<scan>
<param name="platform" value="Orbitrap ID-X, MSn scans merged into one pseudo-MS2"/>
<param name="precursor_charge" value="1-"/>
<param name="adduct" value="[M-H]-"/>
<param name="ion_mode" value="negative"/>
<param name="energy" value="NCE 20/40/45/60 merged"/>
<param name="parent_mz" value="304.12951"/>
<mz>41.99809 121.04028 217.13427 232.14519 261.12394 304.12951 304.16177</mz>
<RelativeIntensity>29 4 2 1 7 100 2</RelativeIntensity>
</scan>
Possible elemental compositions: C11H23F3NO3P (+0.1 ppm), C15H19N3O4 (-2.5 ppm), C15H22ClF2NO (+3.2 ppm); 12 CHNOPSFCl formulas within 5 ppm. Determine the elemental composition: C15H19N3O4. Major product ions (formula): 261.12394 C14H17N2O3-, 121.04028 C6H5N2O-, 41.99809 CNO-. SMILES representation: NC(=O)c1ccc(C(=O)N2CCC(CCC(=O)O)CC2)nc1.
